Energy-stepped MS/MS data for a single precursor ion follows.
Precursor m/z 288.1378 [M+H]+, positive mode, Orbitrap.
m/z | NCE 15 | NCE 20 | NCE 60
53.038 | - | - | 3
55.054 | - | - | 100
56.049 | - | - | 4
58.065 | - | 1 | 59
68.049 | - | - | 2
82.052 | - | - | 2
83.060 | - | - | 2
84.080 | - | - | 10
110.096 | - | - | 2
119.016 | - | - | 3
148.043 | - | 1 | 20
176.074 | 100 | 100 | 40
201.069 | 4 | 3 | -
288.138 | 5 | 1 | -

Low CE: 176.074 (C7H14NO2S+) most intense. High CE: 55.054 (C4H7+) most intense.
fragments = 176.074 C7H14NO2S+, 148.043 C5H10NO2S+, 84.080 C5H10N+, 58.065 C3H8N+, 55.054 C4H7+
formula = C12H21N3O3S
smiles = CCCc1nc(CN(CC)C2CCS(=O)(=O)C2)no1
